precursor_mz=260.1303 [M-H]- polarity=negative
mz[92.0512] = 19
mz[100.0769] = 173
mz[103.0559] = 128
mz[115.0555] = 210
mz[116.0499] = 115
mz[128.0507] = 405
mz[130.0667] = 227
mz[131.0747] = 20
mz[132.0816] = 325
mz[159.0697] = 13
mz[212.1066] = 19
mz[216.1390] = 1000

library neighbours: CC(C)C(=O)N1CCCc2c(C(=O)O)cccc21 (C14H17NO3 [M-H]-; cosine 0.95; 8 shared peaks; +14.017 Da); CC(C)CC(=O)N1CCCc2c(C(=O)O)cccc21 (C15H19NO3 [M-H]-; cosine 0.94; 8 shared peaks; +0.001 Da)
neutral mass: 261.1365
candidate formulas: C12H20FNO4 (-0.2 ppm), C8H19N7OS (+1.5 ppm), C15H19NO3 (+4.1 ppm), C13H21F2NS (+5.0 ppm), C13H16FN5 (-5.4 ppm); 10 CHNOPSFCl formulas within 10 ppm
formula: C15H19NO3
groups: carboxylic acid; amide; benzene ring
smiles: CCC(C)C(=O)N1CCCc2c(C(=O)O)cccc21
name: 1-(2-methylbutanoyl)-1,2,3,4-tetrahydroquinoline-5-carboxylic acid
instrument: Bruker timsTOF Pro 2
collision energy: 40 eV
ccs: 167.5
